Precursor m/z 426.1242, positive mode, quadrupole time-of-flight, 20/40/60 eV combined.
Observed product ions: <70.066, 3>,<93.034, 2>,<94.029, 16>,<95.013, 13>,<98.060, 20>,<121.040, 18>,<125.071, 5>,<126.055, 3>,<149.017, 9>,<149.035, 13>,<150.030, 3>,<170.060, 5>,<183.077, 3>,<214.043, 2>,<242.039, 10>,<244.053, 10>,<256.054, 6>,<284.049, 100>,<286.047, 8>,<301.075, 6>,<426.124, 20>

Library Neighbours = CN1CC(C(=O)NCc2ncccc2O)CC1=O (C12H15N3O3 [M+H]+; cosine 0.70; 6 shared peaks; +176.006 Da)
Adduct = [M+H]+
Formula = C20H19N5O4S
Fragments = 284.049 C14H10N3O2S+; 244.053 C12H10N3OS+; 242.039 C12H8N3OS+; 149.035 C7H5N2O2+; 121.040 C6H5N2O+; 98.060 C5H8NO+; 95.013 C5H3O2+; 94.029 C5H4NO+
Smiles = O=C(CSc1nnc(-c2ccco2)n1-c1ccccc1)NC(=O)CN1CCCC1=O
Name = N-(2-{[5-(furan-2-yl)-4-phenyl-4H-1,2,4-triazol-3-yl]sulfanyl}acetyl)-2-(2-oxopyrrolidin-1-yl)acetamide
